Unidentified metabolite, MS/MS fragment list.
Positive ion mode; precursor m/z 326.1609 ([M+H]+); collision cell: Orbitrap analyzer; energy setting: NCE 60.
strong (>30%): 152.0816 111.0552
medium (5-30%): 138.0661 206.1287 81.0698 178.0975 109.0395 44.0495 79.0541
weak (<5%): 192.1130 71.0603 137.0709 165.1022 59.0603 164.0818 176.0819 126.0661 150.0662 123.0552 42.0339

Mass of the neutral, [M+H]+ basis: 326.1609 - 1.0073 = 325.1536 Da
Formula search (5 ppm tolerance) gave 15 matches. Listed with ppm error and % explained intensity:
C17H19N5O2 -0.8 ppm, 100%
C12H20ClN9 +1.9 ppm, 84%
C12H19F4N5O +3.2 ppm, 88%
C11H25Cl2N7 -3.8 ppm, 81%
C14H20FN5O3 -4.3 ppm, 100%
Equal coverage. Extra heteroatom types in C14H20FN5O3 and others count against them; C17H19N5O2 stands (-0.8 ppm, RDBE 11).
Observed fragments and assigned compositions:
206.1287 C11H16N3O+, loss of C6H4N2O
178.0975 C9H12N3O+, loss of C8H8N2O
152.0816 C7H10N3O+, loss of C10H10N2O
138.0661 C6H8N3O+, loss of C11H12N2O
111.0552 C5H7N2O+, loss of C12H13N3O
109.0395 C5H5N2O+, loss of C12H15N3O
81.0698 C6H9+, loss of C11H11N5O2
Give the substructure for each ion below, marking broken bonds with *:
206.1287 *CC1CCCN(c2cc(OC)ncn2)C1
111.0552 *c1cc(OC)ncn1
109.0395 *c1cc(OC)ncn1
The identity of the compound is COc1cc(N2CCCC(COc3cc(C#N)ccn3)C2)ncn1, formula C17H19N5O2.
